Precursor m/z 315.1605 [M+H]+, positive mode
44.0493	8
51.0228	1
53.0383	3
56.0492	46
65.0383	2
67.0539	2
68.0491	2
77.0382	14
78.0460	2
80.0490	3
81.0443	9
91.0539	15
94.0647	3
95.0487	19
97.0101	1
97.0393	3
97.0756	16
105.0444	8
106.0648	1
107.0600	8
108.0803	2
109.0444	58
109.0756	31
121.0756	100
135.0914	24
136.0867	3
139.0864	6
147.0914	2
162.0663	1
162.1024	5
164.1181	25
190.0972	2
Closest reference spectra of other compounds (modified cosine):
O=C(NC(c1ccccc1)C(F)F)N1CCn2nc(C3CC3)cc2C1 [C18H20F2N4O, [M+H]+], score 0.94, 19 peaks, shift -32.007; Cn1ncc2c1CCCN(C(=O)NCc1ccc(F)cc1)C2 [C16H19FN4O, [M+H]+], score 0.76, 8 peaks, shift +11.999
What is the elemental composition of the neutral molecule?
C17H19FN4O
Translate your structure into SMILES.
O=C(NCc1ccc(F)cc1)N1CCn2nc(C3CC3)cc2C1
MS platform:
Orbitrap ID-X
Energy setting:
NCE 60
